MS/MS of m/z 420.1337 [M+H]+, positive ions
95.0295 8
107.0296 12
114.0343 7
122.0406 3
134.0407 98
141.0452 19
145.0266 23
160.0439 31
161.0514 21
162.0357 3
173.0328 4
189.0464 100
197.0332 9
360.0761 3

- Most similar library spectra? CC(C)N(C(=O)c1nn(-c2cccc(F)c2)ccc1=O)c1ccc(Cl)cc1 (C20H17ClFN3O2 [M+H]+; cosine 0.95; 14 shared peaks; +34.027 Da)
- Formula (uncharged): C21H17F4N3O2
- Identify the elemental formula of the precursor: C21H18F4N3O2+
- Product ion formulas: 189.0464 C10H6FN2O+; 161.0514 C9H6FN2+; 141.0452 C9H5N2+; 107.0296 C7H4F+; 95.0295 C6H4F+
- 2D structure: c1cc(C(F)(F)F)ccc1N(C(=O)c1nn(-c2ccc(F)cc2)ccc1=O)C(C)C
- Which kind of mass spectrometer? Bruker timsTOF Pro 2
- CE: 60 eV
- Collision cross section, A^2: 185.7
